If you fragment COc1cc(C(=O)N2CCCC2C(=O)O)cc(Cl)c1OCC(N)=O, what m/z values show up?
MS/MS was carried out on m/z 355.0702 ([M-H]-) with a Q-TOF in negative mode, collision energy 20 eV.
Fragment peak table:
strong (>30%): 355.0694 [C15H16ClN2O6-]
medium (5-30%): 251.0593 [C12H12ClN2O2-] 253.0745 [C12H14ClN2O2-] 254.0583 [C12H13ClNO3-] 275.1036 [C14H15N2O4-] 311.0796 [C14H16ClN2O4-]
weak (<5%): 217.0978 [C12H13N2O2-] 234.0766 [C12H12NO4-] 238.0515 243.0776 [C13H11N2O3-] 252.0432 [C12H11ClNO3-] 260.0803 [C13H12N2O4-] 279.0538 [C13H12ClN2O3-] 298.0481 [C13H13ClNO5-]
